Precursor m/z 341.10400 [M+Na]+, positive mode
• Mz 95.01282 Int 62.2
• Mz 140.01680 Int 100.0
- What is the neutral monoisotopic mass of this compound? 318.1150
- Formula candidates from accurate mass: C15H18N4O2S (-0.8 ppm), C15H24ClO3P (-1.2 ppm), C16H24Cl2O2 (-1.7 ppm), C9H21Cl2FN6O (+3.1 ppm), C16H19N2O3P (+4.6 ppm); 28 CHNOPSFCl formulas within 5 ppm
- Anyone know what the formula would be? C15H18N4O2S
- Major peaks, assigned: 140.01680 C6H6NOS+
- Anyone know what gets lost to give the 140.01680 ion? C9H12N3NaO
- Predicted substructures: amide; piperidine; thiazole
- Identify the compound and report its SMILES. Cc1nc(C)c(C(=O)N2CCCC(Oc3cccnn3)C2)s1
- Which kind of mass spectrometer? Orbitrap ID-X
- CE: NCE 60%
